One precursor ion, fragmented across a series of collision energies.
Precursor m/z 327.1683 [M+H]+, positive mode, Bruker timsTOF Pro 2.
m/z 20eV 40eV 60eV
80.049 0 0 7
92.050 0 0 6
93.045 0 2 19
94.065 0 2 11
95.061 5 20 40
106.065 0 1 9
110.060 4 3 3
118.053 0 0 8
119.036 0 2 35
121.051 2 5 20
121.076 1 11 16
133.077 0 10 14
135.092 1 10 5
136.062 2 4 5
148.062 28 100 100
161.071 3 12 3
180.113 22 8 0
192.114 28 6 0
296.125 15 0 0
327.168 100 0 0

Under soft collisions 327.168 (C15H19N8O+) leads; under hard collisions 148.062 (C6H6N5+) leads.
fragments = 296.125 C14H14N7O+; 192.114 C10H14N3O+; 180.113 C9H14N3O+; 161.071 C9H9N2O+; 148.062 C6H6N5+; 135.092 C8H11N2+; 133.077 C8H9N2+; 121.076 C7H9N2+
formula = C15H18N8O
smiles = CN1C(=O)CC(CNc2ncnc3[nH]ncc23)C1c1cnn(C)c1
